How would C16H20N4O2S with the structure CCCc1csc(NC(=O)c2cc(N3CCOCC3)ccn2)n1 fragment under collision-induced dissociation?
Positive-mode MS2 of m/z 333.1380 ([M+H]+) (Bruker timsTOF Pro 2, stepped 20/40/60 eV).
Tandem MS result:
> 30 %: 333.1388 [C16H21N4O2S+]; 163.0875 [C9H11N2O+] | 5–30 %: 181.0981 | ≤ 5 %: 92.0503; 165.1031 [C9H13N2O+]; 135.0922 [C8H11N2+]; 93.0507; 119.0611 [C7H7N2+]
